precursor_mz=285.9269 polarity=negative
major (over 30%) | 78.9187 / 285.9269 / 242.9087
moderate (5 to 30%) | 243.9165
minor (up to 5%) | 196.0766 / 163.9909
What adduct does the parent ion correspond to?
[M-H]-
Mass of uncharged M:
286.9349
Molecular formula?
C10H7BrClNO2
Major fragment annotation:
243.9165 C8H4BrClNO-, 242.9087 C8H3BrClNO-, 78.9187 Br-
Neutral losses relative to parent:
C2H2O (ketene) to 243.9165
Which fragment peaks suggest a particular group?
78.9187 = bromide
Index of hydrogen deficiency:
7
Class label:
Organoheterocyclic compounds > Indoles and derivatives > Indoles
Tentative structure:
CC(=O)Oc1c[nH]c2ccc(Br)c(Cl)c12
Instrument:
Orbitrap ID-X, MSn scans merged into one pseudo-MS2
Energy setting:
NCE 20/30/40/60 merged
